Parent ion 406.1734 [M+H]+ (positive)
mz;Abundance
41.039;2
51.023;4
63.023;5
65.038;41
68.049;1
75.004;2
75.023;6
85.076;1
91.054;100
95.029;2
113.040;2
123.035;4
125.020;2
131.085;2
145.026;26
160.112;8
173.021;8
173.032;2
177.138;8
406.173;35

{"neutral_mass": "405.1664", "candidate_formulas": "C21H22F3N3O2 (-0.7 ppm), C16H34ClFNO3PS (-2.1 ppm), C18H32ClN3OS2 (-3.5 ppm); 59 CHNOPSFCl formulas within 5 ppm", "formula": "C21H22F3N3O2", "groups": "amide; tertiary amine; benzene ring; pyrrolidine; trifluoromethyl", "smiles": "O=C(CNC(=O)c1cccc(C(F)(F)F)c1)NC1CCN(Cc2ccccc2)C1", "instrument": "Orbitrap ID-X, MSn scans merged into one pseudo-MS2", "collision_energy": "NCE 20/40/45/60 merged"}
